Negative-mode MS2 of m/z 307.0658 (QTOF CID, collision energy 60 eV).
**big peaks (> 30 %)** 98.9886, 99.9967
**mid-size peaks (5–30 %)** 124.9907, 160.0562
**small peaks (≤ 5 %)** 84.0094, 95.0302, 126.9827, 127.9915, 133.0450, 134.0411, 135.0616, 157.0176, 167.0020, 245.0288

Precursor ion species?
[M-H]-
Neutral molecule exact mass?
308.0728
Candidate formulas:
C15H14ClFN2O2 (+1.0 ppm), C12H15ClF2N2O3 (-2.8 ppm), C9H15F3O8 (+3.8 ppm), C10H14ClF5N2O (+5.2 ppm); 68 CHNOPSFCl formulas within 10 ppm
What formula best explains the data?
C15H14ClFN2O2
Inferred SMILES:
O=C(c1cc(Cl)c[nH]1)N1CC(O)CC1c1ccc(F)cc1
